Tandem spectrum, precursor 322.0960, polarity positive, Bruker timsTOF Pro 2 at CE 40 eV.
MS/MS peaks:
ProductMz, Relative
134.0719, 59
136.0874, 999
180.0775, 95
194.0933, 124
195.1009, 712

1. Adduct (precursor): [M+H]+
2. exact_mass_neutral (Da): 321.0880
3. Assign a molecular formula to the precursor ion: C15H17ClN3O3+
4. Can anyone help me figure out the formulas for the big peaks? 180.0775 C8H10N3O2+, 136.0874 C7H10N3+, 134.0719 C7H8N3+
5. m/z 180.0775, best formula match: C8H10N3O2+
6. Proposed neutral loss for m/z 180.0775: C7H7ClO
7. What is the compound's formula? C15H16ClN3O3
8. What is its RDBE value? 9
9. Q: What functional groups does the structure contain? ester, methoxy, benzene ring, aryl chloride
10. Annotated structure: COC(=O)C1CCn2c(COc3ccc(Cl)cc3)nnc2C1
